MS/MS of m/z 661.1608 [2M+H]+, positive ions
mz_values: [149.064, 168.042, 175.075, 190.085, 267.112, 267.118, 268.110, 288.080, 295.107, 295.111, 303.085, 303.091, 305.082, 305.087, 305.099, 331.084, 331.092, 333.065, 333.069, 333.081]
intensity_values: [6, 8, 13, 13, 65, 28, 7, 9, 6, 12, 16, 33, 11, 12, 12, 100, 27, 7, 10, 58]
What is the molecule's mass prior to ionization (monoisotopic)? 330.0771. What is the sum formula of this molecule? C17H15ClN2O3. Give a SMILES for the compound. O=C(NC1CC1c1ccc2c(c1)OCCO2)c1ccncc1Cl. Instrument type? Bruker timsTOF Pro 2. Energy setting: 40 eV. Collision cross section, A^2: 239.6.
